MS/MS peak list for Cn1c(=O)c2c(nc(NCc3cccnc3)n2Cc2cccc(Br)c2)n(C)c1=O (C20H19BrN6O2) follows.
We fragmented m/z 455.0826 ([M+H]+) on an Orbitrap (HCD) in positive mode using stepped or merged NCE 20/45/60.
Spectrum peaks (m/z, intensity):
tall [> 30 %]:
194.0673 [C7H8N5O2+] 93.0572 [C6H7N+]
medium [5–30 %]:
455.0831 [C20H20BrN6O2+] 286.1177 [C13H14N6O2+] 285.1097 [C13H13N6O2+] 168.9648 [C7H6Br+] 152.0452 92.0493 [C6H6N+]
short [≤ 5 %]:
363.0329 [C14H14BrN5O2+] 269.0909 [C13H11N5O2+] 237.0023 109.0506
